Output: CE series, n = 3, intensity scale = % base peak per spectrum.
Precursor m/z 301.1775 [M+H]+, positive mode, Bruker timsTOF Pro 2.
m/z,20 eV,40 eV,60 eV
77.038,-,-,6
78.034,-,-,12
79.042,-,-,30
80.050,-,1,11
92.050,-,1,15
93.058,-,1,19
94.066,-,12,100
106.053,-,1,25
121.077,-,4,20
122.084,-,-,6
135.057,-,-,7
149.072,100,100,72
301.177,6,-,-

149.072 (C8H9N2O+) is most intense at low collision energy but is overtaken by 94.066 (C6H8N+) at high collision energy.
- Which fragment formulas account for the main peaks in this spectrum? 149.072 C8H9N2O+, 121.077 C7H9N2+, 106.053 C6H6N2+, 94.066 C6H8N+, 93.058 C6H7N+, 92.050 C6H6N+, 80.050 C5H6N+, 79.042 C5H5N+
- Suggest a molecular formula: C15H20N6O
- Propose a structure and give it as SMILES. CN(C)c1ccc(C(=O)N2CCCCC2c2nc[nH]n2)cn1
